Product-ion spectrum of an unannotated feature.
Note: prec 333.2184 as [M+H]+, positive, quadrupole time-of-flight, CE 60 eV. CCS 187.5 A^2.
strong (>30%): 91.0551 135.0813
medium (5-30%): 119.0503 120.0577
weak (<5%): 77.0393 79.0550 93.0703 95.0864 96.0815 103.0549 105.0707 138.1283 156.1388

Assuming [M+H]+, subtracting the adduct gives 333.2184 - 1.0073 = 332.2111 Da for the neutral.
Candidates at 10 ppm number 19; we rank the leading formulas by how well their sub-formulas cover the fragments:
C19H28N2O3 +3.4 ppm, 100%
C24H28O -8.7 ppm, 96%
C12H28N8OS +1.3 ppm, 95%
C13H29N6O2P +6.5 ppm, 95%
C19H28N2O3 explains m/z 156.1388 as C9H18NO+, a fragment for which C24H28O has no subformula.
The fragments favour C19H28N2O3 (+3.4 ppm; RDBE 7).
Annotated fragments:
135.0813 C9H11O+, loss of C10H18N2O2
120.0577 C8H8O+, loss of C11H21N2O2
119.0503 C8H7O+, loss of C11H22N2O2
105.0707 C8H9+, loss of C11H20N2O3
91.0551 C7H7+, loss of C12H22N2O3; benzyl/tropylium
79.0550 C6H7+, loss of C13H22N2O3
77.0393 C6H5+, loss of C13H24N2O3; phenyl
Proposed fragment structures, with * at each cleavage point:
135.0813 *Cc1ccc(OC)c(C)c1
120.0577 *c1ccc(OC)c(C)c1
119.0503 *c1ccc(OC)c(C)c1
105.0707 *Cc1ccc(*)c(C)c1
Formula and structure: C19H28N2O3; COc1ccc(CNC(=O)N2CCC(C3CCCO3)CC2)cc1C
